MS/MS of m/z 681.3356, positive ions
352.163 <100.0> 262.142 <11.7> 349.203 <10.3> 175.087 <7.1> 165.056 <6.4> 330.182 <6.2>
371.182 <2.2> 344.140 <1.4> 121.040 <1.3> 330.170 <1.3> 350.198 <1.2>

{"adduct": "[2M+Na]+", "formula": "C18H23N3O3", "smiles": "COc1ccc(C(=O)N2CCCCC2Cn2cccn2)cc1OC", "instrument": "Bruker timsTOF Pro 2", "collision_energy": "stepped 20/40/60 eV", "ccs": "260.4"}
